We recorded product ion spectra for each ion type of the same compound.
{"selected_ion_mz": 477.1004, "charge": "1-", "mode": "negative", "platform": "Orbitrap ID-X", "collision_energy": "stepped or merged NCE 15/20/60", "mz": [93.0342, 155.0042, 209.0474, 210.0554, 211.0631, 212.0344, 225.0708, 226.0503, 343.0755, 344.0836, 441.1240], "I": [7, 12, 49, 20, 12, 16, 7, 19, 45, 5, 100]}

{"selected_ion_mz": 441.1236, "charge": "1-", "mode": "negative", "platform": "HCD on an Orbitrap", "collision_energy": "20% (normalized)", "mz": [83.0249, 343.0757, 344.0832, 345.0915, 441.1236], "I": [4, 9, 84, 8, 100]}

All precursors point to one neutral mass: 442.1310 from 477.1004 as [M+Cl]-, 442.1309 from 441.1236 as [M-H]-.
1. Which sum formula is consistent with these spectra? C21H22N4O5S
2. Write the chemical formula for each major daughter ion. from the [M-H]- precursor, 345.0915 C17H17N2O4S-, 344.0832 C17H16N2O4S-, 343.0757 C17H15N2O4S-, 83.0249 C3H3N2O-
3. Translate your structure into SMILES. Cc1nc(COc2ccc(C(=O)Nc3ccc(S(=O)(=O)N(C)C4CC4)cc3)cc2)no1
